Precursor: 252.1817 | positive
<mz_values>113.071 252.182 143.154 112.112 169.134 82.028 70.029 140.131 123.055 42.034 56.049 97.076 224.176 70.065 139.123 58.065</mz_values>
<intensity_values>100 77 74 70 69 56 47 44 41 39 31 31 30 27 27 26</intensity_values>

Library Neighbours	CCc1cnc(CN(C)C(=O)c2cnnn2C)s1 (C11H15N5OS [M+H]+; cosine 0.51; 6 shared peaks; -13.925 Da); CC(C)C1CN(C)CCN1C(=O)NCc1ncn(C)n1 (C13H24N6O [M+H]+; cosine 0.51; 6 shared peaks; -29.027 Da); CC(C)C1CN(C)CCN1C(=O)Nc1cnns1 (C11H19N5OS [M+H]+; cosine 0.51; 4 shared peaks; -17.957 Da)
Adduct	[M+H]+
Formula	C12H21N5O
Fragments	143.154 C8H19N2+; 113.071 C5H9N2O+; 112.112 C7H14N+
Smiles	CC(C)C1CN(C)CCN1C(=O)c1cnnn1C
Instrument	Orbitrap ID-X, MSn scans merged into one pseudo-MS2
Collision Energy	NCE 20/30/40/60 merged
